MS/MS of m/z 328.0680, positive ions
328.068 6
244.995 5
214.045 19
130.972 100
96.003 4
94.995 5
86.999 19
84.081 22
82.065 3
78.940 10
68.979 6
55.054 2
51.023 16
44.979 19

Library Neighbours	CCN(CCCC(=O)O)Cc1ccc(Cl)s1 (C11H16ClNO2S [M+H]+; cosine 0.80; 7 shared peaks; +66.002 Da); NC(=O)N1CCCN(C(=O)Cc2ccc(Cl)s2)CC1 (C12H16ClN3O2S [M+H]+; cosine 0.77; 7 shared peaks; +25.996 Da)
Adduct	[M+H]+
Candidate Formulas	C20H7F2N3 (-0.2 ppm), C14H15ClFN3OS (-0.4 ppm), C10H5F4N9 (+1.0 ppm), C9H15ClF5N3S (+3.6 ppm); 39 CHNOPSFCl formulas within 5 ppm
Formula	C14H15ClFN3OS
Fragments	214.045 C10H13ClNS+; 130.972 C5H4ClS+; 94.995 C5H3S+; 84.081 C5H10N+; 51.023 C4H3+
Name	2-({1-[(5-chlorothiophen-2-yl)methyl]piperidin-4-yl}oxy)-5-fluoropyrimidine
Smiles	Fc1cnc(OC2CCN(Cc3ccc(Cl)s3)CC2)nc1
Instrument	Orbitrap ID-X, MSn scans merged into one pseudo-MS2
Collision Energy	stepped or merged NCE 20/30/40/60
